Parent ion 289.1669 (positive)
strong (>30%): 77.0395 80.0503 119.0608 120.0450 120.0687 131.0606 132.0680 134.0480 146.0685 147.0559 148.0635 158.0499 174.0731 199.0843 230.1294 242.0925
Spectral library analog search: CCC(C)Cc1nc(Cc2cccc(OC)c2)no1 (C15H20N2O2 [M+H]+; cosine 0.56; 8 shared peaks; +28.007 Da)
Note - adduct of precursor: [M+H]+
Possible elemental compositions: C15H20N4O2 (+3.5 ppm), C10H20F4N4O (+8.0 ppm), C14H24O6 (+8.1 ppm); 17 CHNOPSFCl formulas within 10 ppm
Formula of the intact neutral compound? C15H20N4O2
What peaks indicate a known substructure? 77.0395 = phenyl
Rings/DBs: 8
Which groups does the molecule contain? methoxy; urea; benzene ring; pyrazole
Report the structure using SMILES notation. CC(C)(C)c1cc(NC(N)=O)n(-c2ccccc2OC)n1
Instrument: Bruker timsTOF Pro 2
Collision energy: 60 eV
